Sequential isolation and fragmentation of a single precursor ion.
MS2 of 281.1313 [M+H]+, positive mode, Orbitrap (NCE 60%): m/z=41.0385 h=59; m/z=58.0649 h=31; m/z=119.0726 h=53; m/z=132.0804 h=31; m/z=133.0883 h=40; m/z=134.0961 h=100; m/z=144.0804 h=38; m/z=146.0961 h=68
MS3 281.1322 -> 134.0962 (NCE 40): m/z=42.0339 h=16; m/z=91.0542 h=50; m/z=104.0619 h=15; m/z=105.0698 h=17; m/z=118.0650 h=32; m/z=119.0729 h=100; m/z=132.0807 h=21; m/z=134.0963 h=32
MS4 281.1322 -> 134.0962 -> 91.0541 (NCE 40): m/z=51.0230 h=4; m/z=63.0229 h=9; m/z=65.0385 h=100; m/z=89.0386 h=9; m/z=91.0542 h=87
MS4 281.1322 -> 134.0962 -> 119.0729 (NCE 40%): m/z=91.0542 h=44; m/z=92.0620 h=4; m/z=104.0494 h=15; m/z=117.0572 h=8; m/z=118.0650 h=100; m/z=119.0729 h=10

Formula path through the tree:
C14H21N2O2S+ -(C5H9NO2S)-> C9H12N+ -(C2H5N)-> C7H7+
C14H21N2O2S+ -(C5H9NO2S)-> C9H12N+ -(CH3)-> C8H9N+
1. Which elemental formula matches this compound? C14H20N2O2S
2. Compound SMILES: CN1CCN(S(=O)(=O)C2CC2)C(c2ccccc2)C1
